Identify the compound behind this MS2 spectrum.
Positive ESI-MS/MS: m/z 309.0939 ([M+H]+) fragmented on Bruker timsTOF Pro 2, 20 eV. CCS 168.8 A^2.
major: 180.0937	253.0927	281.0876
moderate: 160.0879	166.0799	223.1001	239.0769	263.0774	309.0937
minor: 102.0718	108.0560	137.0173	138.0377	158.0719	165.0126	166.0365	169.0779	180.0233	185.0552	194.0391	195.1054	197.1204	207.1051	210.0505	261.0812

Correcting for [M+H]+, the parent compound comes out at 309.0939 - 1.0073 = 308.0866 Da.
Even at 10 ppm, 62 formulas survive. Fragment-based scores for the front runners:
C11H20N2O4S2 +0.6 ppm, 89%
C7H16F3N4O4P +1.6 ppm, 95%
C12H19ClFN2O2P +3.1 ppm, 93%
C12H13FN6OS +3.5 ppm, 99%
C10H15F2N4O3P +5.3 ppm, 97%
No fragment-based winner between C12H13FN6OS and C10H15F2N4O3P; C12H13FN6OS is assigned (+3.5 ppm, RDBE 9).
Peak-by-peak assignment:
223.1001 C10H12FN4O+, loss of C2H2N2S
207.1051 C10H12FN4+, loss of C2H2N2OS
180.0937 C9H11FN3+, loss of C3H3N3OS
180.0233 C7H6N3OS+, loss of C5H8FN3
Pretty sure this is N-{[(2S,4S)-4-fluoro-1-(pyridazin-3-yl)pyrrolidin-2-yl]methyl}-1,2,3-thiadiazole-5-carboxamide, C12H13FN6OS, SMILES C(NC(=O)c1cnns1)C1CC(F)CN1c1cccnn1.
